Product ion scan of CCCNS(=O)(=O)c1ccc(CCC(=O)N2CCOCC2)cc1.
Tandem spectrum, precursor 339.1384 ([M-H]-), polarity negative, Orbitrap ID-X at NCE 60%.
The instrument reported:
peak_mz | Height | assignment
59.0132 | 78 | 
63.9618 | 44 | O2S-
64.9697 | 100 | HO2S-
122.0274 | 18 | C3H8NO2S-
128.0710 | 7 | C6H10NO2-
218.1177 | 10 | C13H16NO2-
282.0796 | 12 | C13H16NO4S-
339.1375 | 6 | C16H23N2O4S-
